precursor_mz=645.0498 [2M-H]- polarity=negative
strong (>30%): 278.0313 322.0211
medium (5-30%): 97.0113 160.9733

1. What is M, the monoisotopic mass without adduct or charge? 323.0286
2. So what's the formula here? C14H13NO4S2
3. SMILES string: Cc1ccc(S(=O)(=O)N2CC(C(=O)O)c3ccccc32)s1
4. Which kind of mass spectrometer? Bruker timsTOF Pro 2
5. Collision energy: 20/40/60 eV combined
6. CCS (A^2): 223.8
